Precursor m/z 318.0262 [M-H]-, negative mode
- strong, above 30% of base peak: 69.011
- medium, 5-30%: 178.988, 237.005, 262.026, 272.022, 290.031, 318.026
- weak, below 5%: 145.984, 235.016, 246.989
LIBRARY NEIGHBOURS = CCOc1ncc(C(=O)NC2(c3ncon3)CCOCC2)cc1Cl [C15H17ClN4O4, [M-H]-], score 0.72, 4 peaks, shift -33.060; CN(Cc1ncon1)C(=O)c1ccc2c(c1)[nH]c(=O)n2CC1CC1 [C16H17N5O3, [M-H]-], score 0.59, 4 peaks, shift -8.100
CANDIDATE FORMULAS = C12H9ClF3N3O2 (-0.2 ppm), C9H19Cl2N3OS2 (-3.7 ppm), C9H10ClF4N3O3 (-3.8 ppm); 74 CHNOPSFCl formulas within 10 ppm
FORMULA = C12H9ClF3N3O2
SMILES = CC(NC(=O)c1cc(Cl)cc(C(F)(F)F)c1)c1ncon1
INSTRUMENT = Bruker timsTOF Pro 2
COLLISION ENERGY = 20 eV
CCS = 165.8
